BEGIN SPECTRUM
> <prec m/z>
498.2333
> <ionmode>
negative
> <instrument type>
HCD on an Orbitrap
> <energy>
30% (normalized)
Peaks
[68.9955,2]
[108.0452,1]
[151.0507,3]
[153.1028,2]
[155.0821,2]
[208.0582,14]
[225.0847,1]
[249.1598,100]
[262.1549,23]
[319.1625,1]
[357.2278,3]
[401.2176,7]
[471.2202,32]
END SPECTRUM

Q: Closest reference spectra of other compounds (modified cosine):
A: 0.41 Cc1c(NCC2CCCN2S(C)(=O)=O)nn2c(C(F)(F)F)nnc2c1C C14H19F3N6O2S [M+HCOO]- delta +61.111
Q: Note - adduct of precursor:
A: [M-H]-
Q: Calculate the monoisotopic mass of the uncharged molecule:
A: 499.2406
Q: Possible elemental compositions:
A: C23H32F3N5O4 (-0.1 ppm), C21H37N7O3S2 (+1.3 ppm), C21H31F6N5O2 (+4.8 ppm); 95 CHNOPSFCl formulas within 5 ppm
Q: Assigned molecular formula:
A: C23H32F3N5O4
Q: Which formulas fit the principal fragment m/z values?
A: 471.2202 C22H30F3N4O4-; 401.2176 C19H28F3N4O2-; 262.1549 C14H20N3O2-; 249.1598 C14H21N2O2-
Q: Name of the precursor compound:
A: Nirmatrelvir
Q: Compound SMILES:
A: C(C#N)(CC1CCNC1=O)NC(=O)C1C2C(CN1C(=O)C(NC(=O)C(F)(F)F)C(C)(C)C)C2(C)C
